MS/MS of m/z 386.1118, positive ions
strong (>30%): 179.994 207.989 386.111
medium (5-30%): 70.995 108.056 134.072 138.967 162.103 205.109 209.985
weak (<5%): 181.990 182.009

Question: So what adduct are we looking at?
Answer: [M+H]+
Question: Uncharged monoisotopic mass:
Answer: 385.1031
Question: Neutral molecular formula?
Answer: C18H19N5OS2
Question: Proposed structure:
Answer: Cc1nc(-c2ccsc2)sc1C(=O)NC1CCCN(c2ncccn2)C1
Question: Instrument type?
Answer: Bruker timsTOF Pro 2
Question: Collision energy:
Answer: 20/40/60 eV combined
Question: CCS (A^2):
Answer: 192.2
